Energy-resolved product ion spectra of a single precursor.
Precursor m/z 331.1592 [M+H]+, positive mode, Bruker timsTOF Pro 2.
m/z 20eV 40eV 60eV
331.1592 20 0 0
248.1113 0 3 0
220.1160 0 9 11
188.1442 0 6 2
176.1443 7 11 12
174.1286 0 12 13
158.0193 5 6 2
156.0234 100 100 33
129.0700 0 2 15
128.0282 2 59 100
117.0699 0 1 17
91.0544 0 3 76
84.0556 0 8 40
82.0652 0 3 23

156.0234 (C5H6N3OS+) rules the low-energy spectrum, and 128.0282 (C4H6N3S+) rules the high-energy one.
FORMULA: C17H22N4OS
SMILES: Cn1cnnc1SCC(=O)N1CCC(Cc2ccccc2)CC1
NAME: 1-(4-benzylpiperidin-1-yl)-2-[(4-methyl-4H-1,2,4-triazol-3-yl)sulfanyl]ethan-1-one
